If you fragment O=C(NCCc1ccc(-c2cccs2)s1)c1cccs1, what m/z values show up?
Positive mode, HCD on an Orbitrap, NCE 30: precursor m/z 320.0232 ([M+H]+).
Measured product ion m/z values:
|m/z|rel. int.|ion|
|---:|---:|---:|
|110.9895|100|C5H3OS+|
|193.0139|54|C10H9S2+|
|128.0160|7|C5H6NOS+|
|160.0337|3||
